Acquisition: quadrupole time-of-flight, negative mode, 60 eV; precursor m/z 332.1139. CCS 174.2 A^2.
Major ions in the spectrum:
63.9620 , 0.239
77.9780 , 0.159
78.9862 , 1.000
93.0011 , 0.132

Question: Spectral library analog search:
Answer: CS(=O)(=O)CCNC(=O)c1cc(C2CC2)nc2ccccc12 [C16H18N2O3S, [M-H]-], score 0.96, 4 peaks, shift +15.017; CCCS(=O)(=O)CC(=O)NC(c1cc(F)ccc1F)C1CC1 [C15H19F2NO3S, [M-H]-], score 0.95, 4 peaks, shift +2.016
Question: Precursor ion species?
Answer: [M-H]-
Question: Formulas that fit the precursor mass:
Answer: C15H21F2NO3S (+0.5 ppm), C10H25ClN3O5P (-2.6 ppm), C18H20FNO2S (+3.9 ppm); 57 CHNOPSFCl formulas within 10 ppm
Question: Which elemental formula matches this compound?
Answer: C15H21F2NO3S
Question: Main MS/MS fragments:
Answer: 93.0011 C2H5O2S-; 78.9862 CH3O2S-; 77.9780 CH2O2S-; 63.9620 O2S-
Question: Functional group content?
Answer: amide, sulfone, benzene ring, aryl fluoride
Question: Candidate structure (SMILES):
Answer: CCC(NC(=O)CS(=O)(=O)CC(C)C)c1ccc(F)cc1F
